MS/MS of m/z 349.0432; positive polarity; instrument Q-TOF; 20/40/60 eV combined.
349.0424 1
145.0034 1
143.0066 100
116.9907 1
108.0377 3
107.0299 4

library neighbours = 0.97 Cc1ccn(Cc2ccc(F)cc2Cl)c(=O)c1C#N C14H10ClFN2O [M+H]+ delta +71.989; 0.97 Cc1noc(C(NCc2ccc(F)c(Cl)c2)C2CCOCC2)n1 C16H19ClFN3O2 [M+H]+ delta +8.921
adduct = [M+H]+
formula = C13H14ClFN2O4S
smiles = CN(Cc1ccc(F)cc1Cl)C(=O)C1CS(=O)(=O)CC(=O)N1
